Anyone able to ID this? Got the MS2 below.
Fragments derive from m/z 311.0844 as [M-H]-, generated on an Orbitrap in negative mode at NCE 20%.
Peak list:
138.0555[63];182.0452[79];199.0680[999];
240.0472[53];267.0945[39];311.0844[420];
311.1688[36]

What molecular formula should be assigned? C14H14F2N2O4. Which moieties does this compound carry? carboxylic acid; amide; benzene ring; aryl fluoride. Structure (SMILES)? CN(CC(=O)Nc1cc(F)cc(F)c1)C(=O)C1CC1C(=O)O.
